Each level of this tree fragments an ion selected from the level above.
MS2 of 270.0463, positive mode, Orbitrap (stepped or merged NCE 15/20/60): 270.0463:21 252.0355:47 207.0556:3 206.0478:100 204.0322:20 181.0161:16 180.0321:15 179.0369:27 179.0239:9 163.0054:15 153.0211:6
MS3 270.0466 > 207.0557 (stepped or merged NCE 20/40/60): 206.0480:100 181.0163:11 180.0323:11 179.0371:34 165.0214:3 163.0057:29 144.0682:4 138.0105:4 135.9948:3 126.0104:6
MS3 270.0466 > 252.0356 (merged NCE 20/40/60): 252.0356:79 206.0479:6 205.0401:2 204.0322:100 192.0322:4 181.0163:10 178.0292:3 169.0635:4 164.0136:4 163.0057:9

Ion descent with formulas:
C11H13ClN3OS+ -(CH3OS)-> C10H10ClN3+
C11H13ClN3OS+ -(H2O)-> C11H11ClN3S+
Question: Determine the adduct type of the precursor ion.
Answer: [M+H]+
Question: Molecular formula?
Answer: C11H12ClN3OS
Question: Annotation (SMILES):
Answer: C[S+]([O-])CCNc1ccc2cc(Cl)cnc2n1
